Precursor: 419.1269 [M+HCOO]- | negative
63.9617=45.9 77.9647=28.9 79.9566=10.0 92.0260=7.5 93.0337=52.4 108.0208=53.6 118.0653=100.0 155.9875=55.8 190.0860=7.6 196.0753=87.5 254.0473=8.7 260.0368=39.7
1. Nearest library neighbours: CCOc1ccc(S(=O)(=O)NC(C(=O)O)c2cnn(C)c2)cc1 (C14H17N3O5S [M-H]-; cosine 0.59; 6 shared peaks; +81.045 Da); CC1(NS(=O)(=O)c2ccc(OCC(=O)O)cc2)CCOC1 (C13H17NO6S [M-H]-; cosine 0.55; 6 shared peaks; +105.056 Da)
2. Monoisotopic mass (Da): 374.1300
3. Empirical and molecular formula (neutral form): C19H22N2O4S
4. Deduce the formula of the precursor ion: C20H23N2O6S-
5. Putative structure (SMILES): c1cc(S(=O)(=O)NC(C)c2ccccc2)ccc1OCC(=O)NC1CC1
6. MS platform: Orbitrap ID-X
7. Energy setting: NCE 60
